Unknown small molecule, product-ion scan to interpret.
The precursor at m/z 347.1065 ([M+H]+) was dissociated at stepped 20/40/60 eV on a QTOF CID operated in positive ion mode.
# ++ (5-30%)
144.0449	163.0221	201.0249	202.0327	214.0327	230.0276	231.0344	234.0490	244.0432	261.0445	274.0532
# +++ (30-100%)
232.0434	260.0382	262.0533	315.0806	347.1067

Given [M+H]+, one obtains M = 347.1065 - 1.0073 = 346.0992 Da.
Accurate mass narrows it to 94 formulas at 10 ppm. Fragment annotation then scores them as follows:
C10H24ClN4O3PS -0.9 ppm, 86%
C17H18N2O4S +1.4 ppm, 100%
C9H22N4O6S2 +3.3 ppm, 93%
C12H25Cl2N2O3P +3.6 ppm, 84%
C17H18N2O4S (+1.4 ppm, RDBE 10) gives the best fit to the product ions.
With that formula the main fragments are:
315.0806 C16H15N2O3S+, loss of methanol (CH4O)
274.0532 C14H12NO3S+, loss of C3H7NO
262.0533 C13H12NO3S+, loss of C4H7NO
260.0382 C13H10NO3S+, loss of C4H9NO
244.0432 C13H10NO2S+, loss of C4H9NO2
232.0434 C12H10NO2S+, loss of C5H9NO2
230.0276 C12H8NO2S+, loss of C5H11NO2
202.0327 C11H8NOS+, loss of C6H11NO3
144.0449 C9H6NO+, loss of C8H13NO3S
Candidate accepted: CCNC(=O)COc1ccc(C=Cc2ncc(C(=O)OC)s2)cc1, C17H18N2O4S.
